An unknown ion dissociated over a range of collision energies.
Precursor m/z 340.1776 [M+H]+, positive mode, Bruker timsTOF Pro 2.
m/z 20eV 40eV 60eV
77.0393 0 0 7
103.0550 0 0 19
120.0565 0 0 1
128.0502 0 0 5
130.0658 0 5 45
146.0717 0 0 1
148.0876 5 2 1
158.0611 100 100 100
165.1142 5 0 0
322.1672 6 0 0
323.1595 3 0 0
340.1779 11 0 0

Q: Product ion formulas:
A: 158.0611 C10H8NO+; 130.0658 C9H8N+
Q: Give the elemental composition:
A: C18H21N5O2
Q: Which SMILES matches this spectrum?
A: N(CC1CC(c2nnc[nH]2)CC1O)C(=O)c1cn(C)c2ccccc12
Q: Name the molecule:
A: N-{[(1S,2S,4R)-2-hydroxy-4-(4H-1,2,4-triazol-3-yl)cyclopentyl]methyl}-1-methyl-1H-indole-3-carboxamide
